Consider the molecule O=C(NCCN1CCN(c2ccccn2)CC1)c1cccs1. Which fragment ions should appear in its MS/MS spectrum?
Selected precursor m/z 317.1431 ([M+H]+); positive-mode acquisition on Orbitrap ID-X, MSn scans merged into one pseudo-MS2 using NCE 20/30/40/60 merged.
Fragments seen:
abundant (30-100%): m/z 110.9898 [C5H3OS+] / 121.0759 [C7H9N2+] / 154.0320 [C7H8NOS+] / 317.1428 [C16H21N4OS+]
less abundant (5-30%): m/z 51.0229 [C4H3+] / 78.0337 [C5H4N+] / 82.9949 [C4H3S+] / 96.0443 [C5H6NO+] / 147.0915 [C9H11N2+] / 164.1181 [C9H14N3+]
low abundance (0-5%): m/z 94.0650 [C6H8N+]
